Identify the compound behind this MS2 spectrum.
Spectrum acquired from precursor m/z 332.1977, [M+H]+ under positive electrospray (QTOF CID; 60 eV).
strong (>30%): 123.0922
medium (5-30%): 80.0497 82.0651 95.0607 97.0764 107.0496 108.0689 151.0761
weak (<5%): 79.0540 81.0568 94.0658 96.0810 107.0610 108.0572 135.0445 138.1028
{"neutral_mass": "331.1896", "precursor_ion": "C18H26N3O3+", "fragments": "151.0761 C9H11O2+; 123.0922 C7H11N2+; 82.0651 C5H8N+", "diagnostic_ions": "107.0496 = hydroxybenzyl", "formula": "C18H25N3O3", "rdbe": "8", "groups": "amide, methoxy, benzene ring, pyrazole", "smiles": "COc1ccc(CCC(=O)NC(C)c2cnn(C)c2C)cc1OC"}
